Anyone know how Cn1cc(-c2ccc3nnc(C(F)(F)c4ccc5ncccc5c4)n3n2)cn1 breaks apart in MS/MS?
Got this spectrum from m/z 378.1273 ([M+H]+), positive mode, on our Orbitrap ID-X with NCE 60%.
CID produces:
**> 30 %** 179.054 [C10H7F2N+]
**5–30 %** 119.060 / 129.057 / 145.063 / 159.066 / 178.046 [C10H6F2N+] / 191.054 / 205.057 / 223.067 / 237.070
**≤ 5 %** 172.056 / 211.067 / 235.067 / 242.071 / 252.093 / 378.128 [C19H14F2N7+]
